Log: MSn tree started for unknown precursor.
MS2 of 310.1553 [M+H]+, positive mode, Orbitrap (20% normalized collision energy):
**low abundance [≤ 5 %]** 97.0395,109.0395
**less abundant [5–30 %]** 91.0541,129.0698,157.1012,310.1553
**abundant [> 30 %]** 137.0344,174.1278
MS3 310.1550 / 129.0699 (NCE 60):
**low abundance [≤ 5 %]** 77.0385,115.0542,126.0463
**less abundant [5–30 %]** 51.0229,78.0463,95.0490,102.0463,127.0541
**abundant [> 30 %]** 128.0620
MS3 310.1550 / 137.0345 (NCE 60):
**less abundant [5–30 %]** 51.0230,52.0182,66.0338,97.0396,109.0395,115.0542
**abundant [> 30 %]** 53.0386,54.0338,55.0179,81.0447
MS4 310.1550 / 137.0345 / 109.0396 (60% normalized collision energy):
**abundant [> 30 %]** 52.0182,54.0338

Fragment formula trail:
C18H20N3O2+, minus C8H11N3O2 gives C10H9+
C18H20N3O2+, minus C12H15N gives C6H5N2O2+, minus CO gives C5H5N2O+
Suggest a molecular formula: C18H19N3O2
Write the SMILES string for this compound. c1ccccc1C1CC2(C1)CN(C(=O)Cn1ncccc1=O)C2
